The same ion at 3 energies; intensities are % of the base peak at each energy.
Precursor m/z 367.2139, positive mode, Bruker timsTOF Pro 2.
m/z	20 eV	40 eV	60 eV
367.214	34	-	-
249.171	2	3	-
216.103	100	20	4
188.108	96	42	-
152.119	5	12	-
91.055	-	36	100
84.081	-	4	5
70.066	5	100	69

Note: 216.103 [C13H14NO2+] is the top peak at low CE, replaced by 91.055 [C7H7+] once the energy is high.
Precursor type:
[M+H]+
For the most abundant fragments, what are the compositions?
216.103 C13H14NO2+; 188.108 C12H14NO+; 152.119 C8H14N3+; 91.055 C7H7+; 70.066 C4H8N+
State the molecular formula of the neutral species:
C21H26N4O2
Any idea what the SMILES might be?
O=C(C1CCCN1C(=O)Cc1ccccc1)N1CCC(n2cccn2)CC1
